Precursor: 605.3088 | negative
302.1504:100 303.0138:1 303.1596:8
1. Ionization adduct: [2M-H]-
2. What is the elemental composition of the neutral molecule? C16H21N3O3
3. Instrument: Bruker timsTOF Pro 2
4. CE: 20 eV
5. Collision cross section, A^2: 243.1
